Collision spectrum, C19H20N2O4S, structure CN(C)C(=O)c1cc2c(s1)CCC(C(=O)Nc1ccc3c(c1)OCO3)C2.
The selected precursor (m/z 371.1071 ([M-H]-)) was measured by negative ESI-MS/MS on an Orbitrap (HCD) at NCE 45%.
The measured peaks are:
107.0373 328 C6H5NO-
108.0451 264 C6H6NO-
118.0297 63 C7H4NO-
134.0244 680 C7H4NO2-
135.0272 322 C8H7S-
136.0400 224 C7H6NO2-
160.0399 52 C9H6NO2-
163.0220 218 C9H7OS-
164.0307 46 C9H8OS-
208.0801 999 C11H14NOS-
234.0598 99 C12H12NO2S-
298.0931 53
325.1028 113 C18H17N2O2S-
341.0967 44 C18H17N2O3S-
343.1133 195 C18H19N2O3S-
371.1084 52 C19H19N2O4S-
